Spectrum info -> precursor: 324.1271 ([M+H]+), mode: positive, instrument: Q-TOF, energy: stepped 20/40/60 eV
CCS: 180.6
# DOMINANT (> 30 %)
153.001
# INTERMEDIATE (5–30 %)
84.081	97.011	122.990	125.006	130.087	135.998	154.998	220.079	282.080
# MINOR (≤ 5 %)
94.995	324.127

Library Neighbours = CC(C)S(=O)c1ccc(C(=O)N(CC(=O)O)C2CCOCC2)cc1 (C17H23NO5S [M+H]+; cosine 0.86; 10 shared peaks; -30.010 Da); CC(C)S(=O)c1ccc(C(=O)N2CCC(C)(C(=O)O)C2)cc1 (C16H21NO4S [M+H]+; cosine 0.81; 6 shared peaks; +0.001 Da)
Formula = C16H21NO4S
Fragments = 282.080 C13H16NO4S+; 153.001 C7H5O2S+; 125.006 C6H5OS+; 97.011 C5H5S+; 84.081 C5H10N+
Rdbe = 7
Smiles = CC(C)S(=O)c1ccc(C(=O)N2CCCCC2C(=O)O)cc1
